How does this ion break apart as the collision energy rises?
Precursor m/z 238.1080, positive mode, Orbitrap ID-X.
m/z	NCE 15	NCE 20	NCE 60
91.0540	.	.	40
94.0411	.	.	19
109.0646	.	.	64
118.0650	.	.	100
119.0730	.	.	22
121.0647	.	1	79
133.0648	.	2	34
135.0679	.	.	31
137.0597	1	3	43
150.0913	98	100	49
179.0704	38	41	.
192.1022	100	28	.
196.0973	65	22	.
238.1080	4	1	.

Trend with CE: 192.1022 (C11H14NO2+) dominant early, 118.0650 (C8H8N+) dominant late.
{"adduct": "[M+H]+", "fragments": "196.0973 C10H14NO3+, 192.1022 C11H14NO2+, 179.0704 C10H11O3+, 150.0913 C9H12NO+, 137.0597 C8H9O2+, 135.0679 C8H9NO+, 133.0648 C9H9O+, 121.0647 C8H9O+", "formula": "C12H15NO4", "smiles": "COc1ccc(CC(NC(C)=O)C(=O)O)cc1", "name": "2-acetamido-3-(4-methoxyphenyl)propanoic Acid"}
